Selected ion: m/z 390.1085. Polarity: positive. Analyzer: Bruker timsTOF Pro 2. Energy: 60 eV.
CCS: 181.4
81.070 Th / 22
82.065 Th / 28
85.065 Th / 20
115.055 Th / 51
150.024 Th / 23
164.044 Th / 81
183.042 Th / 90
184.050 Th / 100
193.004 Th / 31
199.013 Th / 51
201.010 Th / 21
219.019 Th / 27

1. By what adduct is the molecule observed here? [M+H]+
2. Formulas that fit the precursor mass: C13H16F5N3O5 (+0.5 ppm), C13H22ClF6NOS (-0.7 ppm), C18H19ClF3NO3 (+1.7 ppm), C16H24ClN3O2S2 (+3.5 ppm), C10H21ClFN7O4S (-9.3 ppm); 152 CHNOPSFCl formulas within 10 ppm
3. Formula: C18H19ClF3NO3
4. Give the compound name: 2-(1-{1-[2-chloro-5-(trifluoromethyl)phenyl]cyclopropanecarbonyl}piperidin-4-yl)acetic acid
5. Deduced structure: O=C(O)CC1CCN(C(=O)C2(c3cc(C(F)(F)F)ccc3Cl)CC2)CC1
